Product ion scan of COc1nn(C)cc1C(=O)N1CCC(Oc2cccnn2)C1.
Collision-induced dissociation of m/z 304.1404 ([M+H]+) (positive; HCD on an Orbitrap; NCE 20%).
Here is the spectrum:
Major (above 30% of base peak):
139.0501 [C6H7N2O2+]
Moderate (5-30%):
149.0708 [C8H9N2O+] / 208.1081 [C10H14N3O2+] / 304.1407 [C14H18N5O3+]
Minor (below 5%):
113.0708 [C5H9N2O+]
